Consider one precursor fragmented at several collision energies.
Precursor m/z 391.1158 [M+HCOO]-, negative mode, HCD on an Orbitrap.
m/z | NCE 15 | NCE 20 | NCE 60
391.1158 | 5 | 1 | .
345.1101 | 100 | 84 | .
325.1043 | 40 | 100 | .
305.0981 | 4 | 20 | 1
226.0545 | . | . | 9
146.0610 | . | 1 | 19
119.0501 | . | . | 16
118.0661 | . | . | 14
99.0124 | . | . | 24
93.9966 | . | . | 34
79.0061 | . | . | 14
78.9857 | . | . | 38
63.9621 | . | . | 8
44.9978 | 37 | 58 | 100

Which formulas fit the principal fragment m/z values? 345.1101 C12H20F3N2O4S-; 325.1043 C12H19F2N2O4S-; 305.0981 C12H18FN2O4S-; 93.9966 CH4NO2S-; 79.0061 C4HNO-; 78.9857 CH3O2S-
Chemical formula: C12H21F3N2O4S
What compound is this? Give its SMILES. COC1(CNC(=O)CCC(F)(F)F)CCN(S(C)(=O)=O)CC1
